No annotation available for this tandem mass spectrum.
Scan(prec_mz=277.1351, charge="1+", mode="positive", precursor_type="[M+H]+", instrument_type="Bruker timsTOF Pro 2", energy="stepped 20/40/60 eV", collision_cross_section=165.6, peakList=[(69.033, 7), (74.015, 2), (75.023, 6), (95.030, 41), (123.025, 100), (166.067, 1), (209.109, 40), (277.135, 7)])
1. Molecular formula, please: C15H17FN2O2
2. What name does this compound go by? 1-cyclopropanecarbonyl-4-(4-fluorobenzoyl)piperazine
3. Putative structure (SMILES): O=C(c1ccc(F)cc1)N1CCN(C(=O)C2CC2)CC1
